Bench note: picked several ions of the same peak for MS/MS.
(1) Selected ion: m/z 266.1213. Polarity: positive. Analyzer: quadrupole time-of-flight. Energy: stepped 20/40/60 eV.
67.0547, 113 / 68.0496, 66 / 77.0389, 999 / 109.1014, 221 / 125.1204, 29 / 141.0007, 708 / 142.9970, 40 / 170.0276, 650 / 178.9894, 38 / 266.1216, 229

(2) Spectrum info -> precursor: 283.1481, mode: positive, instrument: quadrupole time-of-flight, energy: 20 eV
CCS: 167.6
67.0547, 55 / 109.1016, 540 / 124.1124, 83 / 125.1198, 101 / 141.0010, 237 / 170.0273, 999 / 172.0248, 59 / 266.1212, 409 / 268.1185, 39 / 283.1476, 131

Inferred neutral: 282.1406 from 266.1213 as [M+H-NH3]+; 282.1408 from 283.1481 as [M+H]+
Anyone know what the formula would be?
C14H22N2O2S
Which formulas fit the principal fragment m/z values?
from the [M+H-NH3]+ precursor, 170.0276 C7H8NO2S+, 141.0007 C6H5O2S+, 109.1014 C8H13+, 77.0389 C6H5+, 67.0547 C5H7+
Identified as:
N-[(1-aminocycloheptyl)methyl]benzenesulfonamide
Translate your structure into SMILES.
c1cccc(S(=O)(=O)NCC2(N)CCCCCC2)c1
